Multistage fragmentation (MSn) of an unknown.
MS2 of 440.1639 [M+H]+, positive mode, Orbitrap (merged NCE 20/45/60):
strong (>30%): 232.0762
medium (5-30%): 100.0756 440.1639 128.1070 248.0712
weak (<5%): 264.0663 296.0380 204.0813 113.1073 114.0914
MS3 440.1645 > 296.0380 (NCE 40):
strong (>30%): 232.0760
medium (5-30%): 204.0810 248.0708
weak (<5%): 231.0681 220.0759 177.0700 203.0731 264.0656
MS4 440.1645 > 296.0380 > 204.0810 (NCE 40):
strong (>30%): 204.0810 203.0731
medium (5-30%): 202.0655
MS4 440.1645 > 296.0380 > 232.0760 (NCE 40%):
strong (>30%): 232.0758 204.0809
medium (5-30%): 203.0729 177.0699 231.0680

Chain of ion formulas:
C23H26N3O4S+ -(C7H16N2O)-> C16H10NO3S+ -(CO3S)-> C15H10N+
C23H26N3O4S+ -(C7H16N2O)-> C16H10NO3S+ -(O2S)-> C16H10NO+
Formula	C23H25N3O4S
Smiles	O=c1[nH]c2c(c3ccccc13)Cc1cc(S(=O)(=O)NCCCN3CCOCC3)ccc1-2
